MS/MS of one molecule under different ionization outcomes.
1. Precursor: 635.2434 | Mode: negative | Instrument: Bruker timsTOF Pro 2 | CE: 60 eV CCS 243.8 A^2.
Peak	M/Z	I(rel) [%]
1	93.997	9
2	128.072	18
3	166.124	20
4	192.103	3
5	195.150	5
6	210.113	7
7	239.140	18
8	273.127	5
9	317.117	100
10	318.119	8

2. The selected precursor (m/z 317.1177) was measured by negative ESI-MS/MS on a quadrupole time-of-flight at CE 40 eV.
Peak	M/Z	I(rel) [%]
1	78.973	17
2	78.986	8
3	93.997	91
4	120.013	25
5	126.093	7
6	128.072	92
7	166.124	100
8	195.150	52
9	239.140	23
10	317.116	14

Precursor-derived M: 318.1253 from 635.2434 as [2M-H]-, 318.1250 from 317.1177 as [M-H]-.
Formula	C13H22N2O5S
Fragments	from the [M-H]- precursor, 195.150 C11H19N2O-, 166.124 C10H16NO-, 128.072 C6H10NO2-, 120.013 C3H6NO2S-, 93.997 CH4NO2S-
Smiles	CS(=O)(=O)N1CCCC(C(=O)NC2(C(=O)O)CCCC2)C1
Name	1-(1-methanesulfonylpiperidine-3-amido)cyclopentane-1-carboxylic acid
